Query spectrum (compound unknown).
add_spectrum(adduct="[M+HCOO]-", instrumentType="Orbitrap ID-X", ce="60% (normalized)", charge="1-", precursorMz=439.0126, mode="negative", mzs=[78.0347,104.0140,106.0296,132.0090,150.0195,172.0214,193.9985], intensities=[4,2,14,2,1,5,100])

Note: [M+HCOO]- assumed; M = 439.0126 - 44.9982 = 394.0144 Da.
Accurate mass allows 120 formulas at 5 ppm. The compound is C15H8ClF5N2O3 (+0.1 ppm, 10 rings plus double bonds).
Explained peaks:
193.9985 C7H4ClF3N-, loss of C9H5F2NO5
172.0214 C7H4F2NO2-, loss of C9H5ClF3NO3
106.0296 C6H4NO-, loss of C10H5ClF5NO4
78.0347 C5H4N-, loss of C11H5ClF5NO5
Best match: O=C(Nc1ccc2c(c1)OC(F)(F)O2)Nc1ccc(Cl)c(C(F)(F)F)c1 [C15H8ClF5N2O3]
